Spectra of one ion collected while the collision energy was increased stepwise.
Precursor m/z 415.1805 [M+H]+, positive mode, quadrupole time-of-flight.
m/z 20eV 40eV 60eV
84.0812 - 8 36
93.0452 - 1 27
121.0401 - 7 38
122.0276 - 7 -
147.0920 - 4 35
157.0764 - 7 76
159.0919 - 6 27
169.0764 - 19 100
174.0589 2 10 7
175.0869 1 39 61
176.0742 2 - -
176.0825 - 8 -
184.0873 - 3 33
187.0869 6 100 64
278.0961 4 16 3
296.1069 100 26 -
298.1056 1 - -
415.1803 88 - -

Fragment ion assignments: 187.0869 C11H11N2O+; 184.0873 C11H10N3+; 175.0869 C10H11N2O+; 169.0764 C11H9N2+; 159.0919 C10H11N2+; 157.0764 C10H9N2+; 147.0920 C9H11N2+; 121.0401 C6H5N2O+
What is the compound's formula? C21H26N4O3S
Which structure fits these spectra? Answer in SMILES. N(c1ncccc1C(=O)N1CCc2ccccc21)C1CCN(S(=O)(=O)CC)CC1
